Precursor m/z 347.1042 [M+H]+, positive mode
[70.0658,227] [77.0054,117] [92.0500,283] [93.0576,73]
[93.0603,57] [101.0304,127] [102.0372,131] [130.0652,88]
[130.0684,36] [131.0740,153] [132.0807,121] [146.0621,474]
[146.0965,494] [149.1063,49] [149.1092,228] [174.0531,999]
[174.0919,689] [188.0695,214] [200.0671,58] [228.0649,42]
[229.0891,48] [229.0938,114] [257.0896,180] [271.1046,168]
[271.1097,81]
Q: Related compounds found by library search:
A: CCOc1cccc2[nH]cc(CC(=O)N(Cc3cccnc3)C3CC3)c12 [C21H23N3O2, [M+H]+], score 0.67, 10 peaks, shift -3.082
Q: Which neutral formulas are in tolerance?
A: C17H15FN2O5 (+1.2 ppm), C15H17F3N2O2S (+1.8 ppm), C15H20FO6P (-3.6 ppm); 102 CHNOPSFCl formulas within 10 ppm
Q: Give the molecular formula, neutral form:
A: C15H17F3N2O2S
Q: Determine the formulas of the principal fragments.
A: 174.0531 C8H7F3N+; 92.0500 C6H6N+; 70.0658 C4H8N+
Q: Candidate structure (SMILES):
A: O=C1C(N2CCS(=O)CC2)CCN1c1ccc(C(F)(F)F)cc1
Q: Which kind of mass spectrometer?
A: Bruker timsTOF Pro 2
Q: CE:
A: 40 eV
Q: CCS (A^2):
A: 177.9
